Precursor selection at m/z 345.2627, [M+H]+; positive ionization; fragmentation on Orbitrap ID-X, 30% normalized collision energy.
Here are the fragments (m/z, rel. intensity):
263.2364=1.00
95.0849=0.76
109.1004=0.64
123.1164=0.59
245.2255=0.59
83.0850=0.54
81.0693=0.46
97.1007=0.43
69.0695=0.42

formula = C19H36O5
rdbe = 2
class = Fatty acids and conjugates
smiles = CC(C)(CCCCCC(O)CCCCCC(C)(C)C(=O)O)C(=O)O
name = bempedoic acid
